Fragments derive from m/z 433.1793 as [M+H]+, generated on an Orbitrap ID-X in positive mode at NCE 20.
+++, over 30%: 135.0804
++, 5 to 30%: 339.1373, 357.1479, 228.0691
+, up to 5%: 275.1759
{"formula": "C22H28N2O5S", "fragments": "357.1479 C16H25N2O5S+; 339.1373 C16H23N2O4S+; 228.0691 C10H14NO3S+; 135.0804 C9H11O+", "groups": "methoxy; sulfonamide; carbamate; benzene ring; piperidine", "smiles": "COc1ccc(CCS(=O)(=O)NCC2CCN(C(=O)Oc3ccccc3)CC2)cc1"}
